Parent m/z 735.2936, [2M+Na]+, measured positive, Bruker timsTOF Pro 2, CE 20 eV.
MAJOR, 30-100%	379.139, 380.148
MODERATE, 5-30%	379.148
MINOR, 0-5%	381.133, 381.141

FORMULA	C15H24N4O4S
